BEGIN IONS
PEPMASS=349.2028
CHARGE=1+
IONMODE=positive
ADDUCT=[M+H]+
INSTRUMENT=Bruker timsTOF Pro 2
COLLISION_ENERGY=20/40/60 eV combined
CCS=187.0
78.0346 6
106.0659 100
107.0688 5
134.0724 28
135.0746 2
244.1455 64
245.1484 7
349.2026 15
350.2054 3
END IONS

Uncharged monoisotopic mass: 348.1950. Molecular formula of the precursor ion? C21H25N4O+. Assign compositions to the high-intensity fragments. 244.1455 C14H18N3O+, 134.0724 C7H8N3+, 106.0659 C7H8N+, 78.0346 C5H4N+. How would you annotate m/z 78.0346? C5H4N+. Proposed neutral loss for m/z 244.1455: C7H7N. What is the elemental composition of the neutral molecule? C21H24N4O. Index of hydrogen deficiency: 12. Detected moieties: amide, benzene ring, pyridine, imidazole. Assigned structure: O=C(CCC1CCC1)Nc1nc2ccccc2n1CCc1ccccn1.
